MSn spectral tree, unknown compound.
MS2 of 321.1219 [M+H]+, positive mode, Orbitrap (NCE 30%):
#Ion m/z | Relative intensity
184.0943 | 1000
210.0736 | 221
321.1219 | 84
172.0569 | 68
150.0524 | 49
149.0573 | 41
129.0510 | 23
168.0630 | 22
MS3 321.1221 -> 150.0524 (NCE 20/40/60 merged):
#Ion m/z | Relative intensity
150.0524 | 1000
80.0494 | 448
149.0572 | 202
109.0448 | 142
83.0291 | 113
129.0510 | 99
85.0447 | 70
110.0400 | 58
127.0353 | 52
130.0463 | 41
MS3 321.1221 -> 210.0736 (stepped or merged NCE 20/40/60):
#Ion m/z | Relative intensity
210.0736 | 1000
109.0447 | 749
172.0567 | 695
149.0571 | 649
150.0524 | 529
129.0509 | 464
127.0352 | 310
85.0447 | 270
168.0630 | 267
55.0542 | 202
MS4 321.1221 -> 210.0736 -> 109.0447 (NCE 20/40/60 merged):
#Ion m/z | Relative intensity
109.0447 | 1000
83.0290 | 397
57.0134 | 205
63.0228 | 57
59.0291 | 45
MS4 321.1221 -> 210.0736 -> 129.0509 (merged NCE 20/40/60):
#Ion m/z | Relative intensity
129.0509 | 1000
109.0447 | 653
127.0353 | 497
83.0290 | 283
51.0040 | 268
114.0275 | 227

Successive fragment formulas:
C14H17F4N2O2+ -(C8H10FNO2)-> C6H7F3N+
C14H17F4N2O2+ -(C6H6FN)-> C8H11F3NO2+ -(CH4FNO2)-> C7H7F2+
Q: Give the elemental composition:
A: C14H16F4N2O2
Q: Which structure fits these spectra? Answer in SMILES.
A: O=C(Nc1cccc(F)c1)N1CCC(C(O)C(F)(F)F)CC1
